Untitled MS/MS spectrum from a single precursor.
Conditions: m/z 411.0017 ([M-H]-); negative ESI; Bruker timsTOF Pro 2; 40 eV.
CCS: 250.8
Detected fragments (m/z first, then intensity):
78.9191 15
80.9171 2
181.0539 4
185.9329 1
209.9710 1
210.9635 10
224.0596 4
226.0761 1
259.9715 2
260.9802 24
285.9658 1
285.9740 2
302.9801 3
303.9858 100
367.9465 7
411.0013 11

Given [M-H]-, one obtains M = 411.0017 + 1.0073 = 412.0090 Da.
Elemental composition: C16H17BrN2O4S, -0.6 ppm, RDBE 9.
MS2 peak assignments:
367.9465 C13H9BrN2O4S-, loss of C3H7
78.9191 Br-, loss of C16H16N2O4S; bromide
Structural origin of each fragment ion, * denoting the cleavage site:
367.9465 *Oc1cc(S(=O)(=O)Nc2ccccc2C(N)=O)ccc1Br
Identification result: 2-(4-bromo-3-propoxybenzenesulfonamido)benzamide (C16H17BrN2O4S) with SMILES CCCOc1cc(S(=O)(=O)Nc2ccccc2C(N)=O)ccc1Br.
